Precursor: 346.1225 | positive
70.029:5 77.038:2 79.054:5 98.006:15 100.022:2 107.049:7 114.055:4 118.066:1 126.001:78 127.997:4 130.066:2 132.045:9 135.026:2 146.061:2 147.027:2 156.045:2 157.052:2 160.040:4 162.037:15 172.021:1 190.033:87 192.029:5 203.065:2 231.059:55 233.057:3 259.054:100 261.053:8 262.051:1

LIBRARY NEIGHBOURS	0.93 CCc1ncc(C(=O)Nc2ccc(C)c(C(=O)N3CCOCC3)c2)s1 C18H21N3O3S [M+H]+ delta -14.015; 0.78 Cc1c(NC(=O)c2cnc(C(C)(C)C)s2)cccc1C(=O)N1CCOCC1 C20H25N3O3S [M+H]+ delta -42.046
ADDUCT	[M+H]+
FORMULA	C17H19N3O3S
SMILES	Cc1ncc(C(=O)Nc2ccc(C)c(C(=O)N3CCOCC3)c2)s1
INSTRUMENT	Bruker timsTOF Pro 2
COLLISION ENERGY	40 eV
CCS	185.6
